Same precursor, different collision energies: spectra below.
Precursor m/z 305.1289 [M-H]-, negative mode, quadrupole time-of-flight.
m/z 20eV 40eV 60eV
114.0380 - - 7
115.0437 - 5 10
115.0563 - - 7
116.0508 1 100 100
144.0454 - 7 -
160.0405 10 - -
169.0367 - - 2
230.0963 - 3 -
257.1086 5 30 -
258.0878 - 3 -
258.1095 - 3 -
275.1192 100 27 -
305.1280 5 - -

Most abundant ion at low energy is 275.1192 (C18H15N2O-); at high energy it is 116.0508 (C8H6N-).
{"fragments": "275.1192 C18H15N2O-; 257.1086 C18H13N2-; 160.0405 C9H6NO2-; 116.0508 C8H6N-; 115.0437 C8H5N-", "formula": "C19H18N2O2", "smiles": "O=C(c1cccc2cc[nH]c12)N1CCc2ccccc2C1CO"}
